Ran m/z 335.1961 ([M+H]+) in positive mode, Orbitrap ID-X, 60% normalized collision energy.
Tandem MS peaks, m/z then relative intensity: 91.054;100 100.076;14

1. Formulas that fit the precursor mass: C16H28F2N2OS (-0.7 ppm), C18H26N2O4 (-1.3 ppm), C18H29ClF2O (+4.0 ppm); 14 CHNOPSFCl formulas within 5 ppm
2. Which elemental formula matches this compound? C18H26N2O4
3. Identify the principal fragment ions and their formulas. 100.076 C5H10NO+; 91.054 C7H7+
4. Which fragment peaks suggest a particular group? 100.076 = methylene-morpholinium, 91.054 = benzyl/tropylium
5. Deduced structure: C1CN(CC2(O)CCCN(C(=O)OCc3ccccc3)C2)CCO1
